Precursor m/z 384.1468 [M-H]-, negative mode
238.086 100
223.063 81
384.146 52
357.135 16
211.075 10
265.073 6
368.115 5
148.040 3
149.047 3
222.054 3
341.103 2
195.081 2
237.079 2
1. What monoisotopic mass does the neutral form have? 385.1539
2. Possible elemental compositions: C22H19N5O2 (+0.5 ppm), C14H20F5N5O2 (+0.9 ppm), C17H19F4N5O (+3.9 ppm); 86 CHNOPSFCl formulas within 10 ppm
3. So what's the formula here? C22H19N5O2
4. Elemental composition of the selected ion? C22H18N5O2-
5. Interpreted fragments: 368.115 C21H14N5O2-; 357.135 C21H17N4O2-; 265.073 C14H9N4O2-; 223.063 C12H7N4O-
6. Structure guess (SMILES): Cc1noc2ncnc(Nc3ccc(CC(=O)N4CCc5ccccc54)cc3)c12
7. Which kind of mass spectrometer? Bruker timsTOF Pro 2
8. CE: 40 eV
9. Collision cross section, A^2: 200.6
